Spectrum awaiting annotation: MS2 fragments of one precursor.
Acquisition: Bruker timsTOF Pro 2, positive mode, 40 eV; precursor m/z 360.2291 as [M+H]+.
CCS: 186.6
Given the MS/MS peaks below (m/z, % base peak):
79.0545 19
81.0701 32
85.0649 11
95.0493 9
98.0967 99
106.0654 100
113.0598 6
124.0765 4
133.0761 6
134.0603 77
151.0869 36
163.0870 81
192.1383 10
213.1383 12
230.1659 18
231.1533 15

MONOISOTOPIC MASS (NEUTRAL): 359.2209. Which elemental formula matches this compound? C20H29N3O3. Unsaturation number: 8. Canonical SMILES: CCc1cccc(C(=O)N2CCC(NC(=O)C3CC3C(C)O)C2(C)C)n1.
